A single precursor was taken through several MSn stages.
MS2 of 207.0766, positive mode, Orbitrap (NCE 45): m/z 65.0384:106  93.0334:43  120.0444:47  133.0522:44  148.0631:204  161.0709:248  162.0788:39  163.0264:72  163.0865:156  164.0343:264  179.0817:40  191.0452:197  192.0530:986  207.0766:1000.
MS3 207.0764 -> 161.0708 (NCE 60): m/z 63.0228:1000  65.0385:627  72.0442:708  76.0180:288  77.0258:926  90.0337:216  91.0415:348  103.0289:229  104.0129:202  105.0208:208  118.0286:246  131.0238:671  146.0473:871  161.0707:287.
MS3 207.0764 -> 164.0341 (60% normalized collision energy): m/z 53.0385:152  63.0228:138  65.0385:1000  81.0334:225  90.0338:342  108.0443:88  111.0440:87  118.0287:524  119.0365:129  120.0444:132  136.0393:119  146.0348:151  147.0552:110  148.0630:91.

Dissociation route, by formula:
C10H11N2O3+ -(CH2O2)-> C9H9N2O+
C10H11N2O3+ -(C2H5N)-> C8H6NO3+
ADDUCT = [M+H]+
FORMULA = C10H10N2O3
NAME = 2-(dimethylamino)-1,3-benzoxazole-5-carboxylic acid
SMILES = CN(C)c1nc2cc(C(=O)O)ccc2o1
